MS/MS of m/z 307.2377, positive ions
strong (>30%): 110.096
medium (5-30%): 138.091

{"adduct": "[M+H]+", "formula": "C18H30N2O2", "fragments": "138.091 C8H12NO+, 110.096 C7H12N+", "smiles": "O=C(NC1CCC2(CCOCC2)CC1)C12CCCC1NCC2", "instrument": "Orbitrap ID-X", "collision_energy": "45% (normalized)"}
